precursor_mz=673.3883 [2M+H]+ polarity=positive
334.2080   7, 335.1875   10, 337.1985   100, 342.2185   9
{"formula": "C15H24N6O3", "instrument": "Bruker timsTOF Pro 2", "collision_energy": "20 eV", "ccs": "252.0"}
